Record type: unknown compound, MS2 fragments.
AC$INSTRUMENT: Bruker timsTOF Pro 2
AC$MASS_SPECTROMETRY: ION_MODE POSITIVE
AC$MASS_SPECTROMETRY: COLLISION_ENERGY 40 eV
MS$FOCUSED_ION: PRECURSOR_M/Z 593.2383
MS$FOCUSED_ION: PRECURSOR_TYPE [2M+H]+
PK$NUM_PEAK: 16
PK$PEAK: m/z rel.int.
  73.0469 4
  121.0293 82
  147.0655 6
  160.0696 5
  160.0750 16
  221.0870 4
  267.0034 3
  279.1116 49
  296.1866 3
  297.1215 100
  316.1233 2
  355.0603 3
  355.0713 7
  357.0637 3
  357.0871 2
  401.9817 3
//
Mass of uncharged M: 296.1161. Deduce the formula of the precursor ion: C34H33N4O6+. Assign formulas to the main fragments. 297.1215 C17H17N2O3+; 279.1116 C17H15N2O2+; 121.0293 C7H5O2+. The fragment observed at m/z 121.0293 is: C7H5O2+. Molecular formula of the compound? C17H16N2O3. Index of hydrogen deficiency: 11. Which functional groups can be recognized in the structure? amide, lactam, phenol, benzene ring. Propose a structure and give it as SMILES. O=C1CC(CNC(=O)c2cccc(O)c2)c2ccccc2N1.
